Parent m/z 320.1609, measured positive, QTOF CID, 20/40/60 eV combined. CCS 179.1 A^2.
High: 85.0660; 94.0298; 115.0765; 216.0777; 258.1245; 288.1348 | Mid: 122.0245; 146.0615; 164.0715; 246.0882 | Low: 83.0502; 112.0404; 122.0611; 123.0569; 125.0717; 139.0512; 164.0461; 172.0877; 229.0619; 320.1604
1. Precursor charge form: [M+H]+
2. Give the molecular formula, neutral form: C16H21N3O4
3. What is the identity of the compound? 2-[3-(4-methoxyoxan-4-yl)-1,2,4-oxadiazol-5-yl]-3-(propan-2-yloxy)pyridine
4. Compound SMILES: COC1(c2noc(-c3ncccc3OC(C)C)n2)CCOCC1
